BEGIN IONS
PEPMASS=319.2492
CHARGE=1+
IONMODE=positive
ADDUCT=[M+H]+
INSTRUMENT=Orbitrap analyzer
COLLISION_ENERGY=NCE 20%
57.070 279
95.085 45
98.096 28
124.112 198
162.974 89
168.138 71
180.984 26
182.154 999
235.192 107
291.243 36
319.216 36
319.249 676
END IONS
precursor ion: C18H31N4O+
fragments: 235.192 C13H23N4+; 182.154 C11H20NO+; 168.138 C10H18NO+; 124.112 C8H14N+; 57.070 C4H9+
formula: C18H30N4O
rdbe: 6
groups: amide, piperidine
smiles: C(C)(C)(C)C(=O)N1CCCC(Cn2cc(C3CCCC3)nn2)C1
